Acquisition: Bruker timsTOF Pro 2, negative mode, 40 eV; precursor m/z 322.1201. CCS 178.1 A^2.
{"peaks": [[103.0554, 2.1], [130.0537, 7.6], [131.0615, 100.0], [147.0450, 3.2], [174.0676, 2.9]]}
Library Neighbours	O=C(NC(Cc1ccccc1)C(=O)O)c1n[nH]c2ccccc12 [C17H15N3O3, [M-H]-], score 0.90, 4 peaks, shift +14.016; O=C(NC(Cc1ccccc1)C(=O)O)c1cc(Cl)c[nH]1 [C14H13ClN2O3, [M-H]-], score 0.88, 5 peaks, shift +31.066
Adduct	[M-H]-
Formula	C18H17N3O3
Fragments	147.0450 C9H7O2-; 131.0615 C8H7N2-; 130.0537 C8H6N2-
Rdbe	12
Smiles	Cc1ccc2[nH]nc(C(=O)NC(Cc3ccccc3)C(=O)O)c2c1
